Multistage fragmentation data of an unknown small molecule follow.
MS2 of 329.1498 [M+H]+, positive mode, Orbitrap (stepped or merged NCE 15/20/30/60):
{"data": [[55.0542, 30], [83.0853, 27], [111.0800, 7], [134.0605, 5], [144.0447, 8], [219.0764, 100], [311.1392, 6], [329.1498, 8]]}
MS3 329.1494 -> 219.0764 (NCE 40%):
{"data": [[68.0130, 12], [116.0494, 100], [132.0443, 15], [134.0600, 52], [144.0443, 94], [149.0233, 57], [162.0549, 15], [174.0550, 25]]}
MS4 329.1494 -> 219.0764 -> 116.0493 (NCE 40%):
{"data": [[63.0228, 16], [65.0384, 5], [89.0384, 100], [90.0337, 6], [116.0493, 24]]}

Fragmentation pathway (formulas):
C18H21N2O4+ -(C7H10O)-> C11H11N2O3+ -(C3H5NO3)-> C8H6N+
FORMULA	C18H20N2O4
SMILES	O=C(CC1CCCC1)NCc1cc(-c2ccc3c(c2)OCO3)on1
